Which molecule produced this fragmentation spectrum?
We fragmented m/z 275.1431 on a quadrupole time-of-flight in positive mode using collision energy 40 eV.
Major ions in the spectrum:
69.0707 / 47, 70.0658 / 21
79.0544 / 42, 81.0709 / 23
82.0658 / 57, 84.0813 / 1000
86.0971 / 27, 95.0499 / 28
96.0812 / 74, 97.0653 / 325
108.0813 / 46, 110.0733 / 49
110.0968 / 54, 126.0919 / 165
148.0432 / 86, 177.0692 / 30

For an [M+H]+ ion, the uncharged species has mass 275.1431 - 1.0073 = 274.1358 Da.
Taking C12H22N2O3S from the 17 candidates at 10 ppm (+2.6 ppm error, RDBE 3).
So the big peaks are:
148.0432 C5H10NO2S+, loss of C7H13NO
126.0919 C7H12NO+, loss of C5H11NO2S
110.0968 C7H12N+, loss of C5H11NO3S
97.0653 C6H9O+, loss of C6H14N2O2S
96.0812 C6H10N+, loss of C6H13NO3S
84.0813 C5H10N+, loss of C7H13NO3S; tetrahydropyridinium (piperidine type)
82.0658 C5H8N+, loss of C7H15NO3S
Product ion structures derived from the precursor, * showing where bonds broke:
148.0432 *S(=O)(=O)N1CCCCC1
126.0919 *N1CCC2(CCOC2)C1
84.0813 *N1CCCCC1
82.0658 *N1CCCCC1
The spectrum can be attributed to 7-(piperidine-1-sulfonyl)-2-oxa-7-azaspiro[4.4]nonane, C12H22N2O3S, O=S(=O)(N1CCCCC1)N1CCC2(CCOC2)C1.
